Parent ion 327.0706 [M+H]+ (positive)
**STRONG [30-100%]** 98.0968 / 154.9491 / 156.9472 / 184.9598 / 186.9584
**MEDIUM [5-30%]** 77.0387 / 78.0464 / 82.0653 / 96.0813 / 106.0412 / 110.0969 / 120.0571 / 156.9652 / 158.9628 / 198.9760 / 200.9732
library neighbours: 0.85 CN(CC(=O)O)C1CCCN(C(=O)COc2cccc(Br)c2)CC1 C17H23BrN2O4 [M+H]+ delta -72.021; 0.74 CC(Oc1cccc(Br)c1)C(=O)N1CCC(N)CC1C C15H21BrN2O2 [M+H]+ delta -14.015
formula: C14H19BrN2O2
fragments: 184.9598 C7H6BrO+, 156.9652 C6H6Br+, 154.9491 C6H4Br+, 98.0968 C6H12N+, 78.0464 C6H6+
smiles: CC1CC(N)CCN1C(=O)COc1cccc(Br)c1
instrument: Bruker timsTOF Pro 2
collision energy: 40 eV
ccs: 171.4
